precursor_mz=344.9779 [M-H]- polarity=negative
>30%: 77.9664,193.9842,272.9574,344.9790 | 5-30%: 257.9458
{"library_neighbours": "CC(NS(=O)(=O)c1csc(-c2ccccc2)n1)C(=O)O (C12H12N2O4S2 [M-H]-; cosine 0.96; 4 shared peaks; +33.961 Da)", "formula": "C12H11ClN2O4S2", "rdbe": "8", "smiles": "CC(NS(=O)(=O)c1csc(-c2ccc(Cl)cc2)n1)C(=O)O", "instrument": "Bruker timsTOF Pro 2", "collision_energy": "20/40/60 eV combined", "ccs": "175.0"}
